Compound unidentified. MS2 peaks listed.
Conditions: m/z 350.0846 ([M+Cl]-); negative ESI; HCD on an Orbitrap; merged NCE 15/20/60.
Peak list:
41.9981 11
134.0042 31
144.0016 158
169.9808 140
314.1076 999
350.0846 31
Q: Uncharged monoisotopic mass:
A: 315.1150
Q: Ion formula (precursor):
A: C14H19Cl2FN3O2-
Q: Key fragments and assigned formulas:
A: 314.1076 C14H18ClFN3O2-, 144.0016 C6H4ClFN-, 134.0042 C7HFNO-
Q: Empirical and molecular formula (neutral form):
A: C14H19ClFN3O2
Q: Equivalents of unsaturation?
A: 6
Q: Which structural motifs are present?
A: alcohol, tertiary amine, urea, benzene ring, piperazine, aryl fluoride, aryl chloride
Q: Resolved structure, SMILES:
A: C(C(C)O)N1CCN(C(=O)Nc2cc(F)cc(Cl)c2)CC1
